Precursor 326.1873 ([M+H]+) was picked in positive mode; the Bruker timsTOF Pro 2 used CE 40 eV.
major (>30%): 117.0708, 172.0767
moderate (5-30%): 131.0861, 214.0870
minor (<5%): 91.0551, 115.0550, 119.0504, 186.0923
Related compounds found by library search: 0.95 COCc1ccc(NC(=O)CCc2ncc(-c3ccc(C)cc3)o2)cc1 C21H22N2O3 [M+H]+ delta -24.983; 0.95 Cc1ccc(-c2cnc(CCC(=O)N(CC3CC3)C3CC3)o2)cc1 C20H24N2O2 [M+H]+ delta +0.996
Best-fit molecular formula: C19H23N3O2
Annotated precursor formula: C19H24N3O2+
Annotated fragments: 214.0870 C13H12NO2+, 186.0923 C12H12NO+, 172.0767 C11H10NO+
Propose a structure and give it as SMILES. Cc1ccc(-c2cnc(CCC(=O)N(CCC#N)C(C)C)o2)cc1
Can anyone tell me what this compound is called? N-(2-cyanoethyl)-3-[5-(4-methylphenyl)-1,3-oxazol-2-yl]-N-(propan-2-yl)propanamide
